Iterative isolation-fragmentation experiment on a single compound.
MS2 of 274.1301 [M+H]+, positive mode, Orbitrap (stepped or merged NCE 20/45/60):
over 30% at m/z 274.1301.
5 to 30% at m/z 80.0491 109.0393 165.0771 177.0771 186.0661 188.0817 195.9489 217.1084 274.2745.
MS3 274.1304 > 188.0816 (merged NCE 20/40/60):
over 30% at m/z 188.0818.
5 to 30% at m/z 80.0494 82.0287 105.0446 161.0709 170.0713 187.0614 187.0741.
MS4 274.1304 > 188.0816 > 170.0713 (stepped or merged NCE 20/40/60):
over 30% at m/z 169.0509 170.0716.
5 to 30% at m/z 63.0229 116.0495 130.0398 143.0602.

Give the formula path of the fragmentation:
C13H16N5O2+ -(C3H6N2O)-> C10H10N3O+ -(H2O)-> C10H8N3+
Formula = C13H15N5O2
Smiles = Cc1noc2ncnc(N3CCC4(CNC(=O)C4)C3)c12
